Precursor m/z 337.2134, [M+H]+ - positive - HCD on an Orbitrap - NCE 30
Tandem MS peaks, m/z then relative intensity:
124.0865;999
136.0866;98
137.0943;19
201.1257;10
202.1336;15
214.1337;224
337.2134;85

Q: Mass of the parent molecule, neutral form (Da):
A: 336.2062
Q: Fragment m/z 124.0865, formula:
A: C6H10N3+
Q: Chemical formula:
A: C19H24N6
Q: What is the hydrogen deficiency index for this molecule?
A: 11
Q: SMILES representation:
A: C1CCCn2c1nnc2CNc1cnn(-c2cc(C)ccc2C)c1C
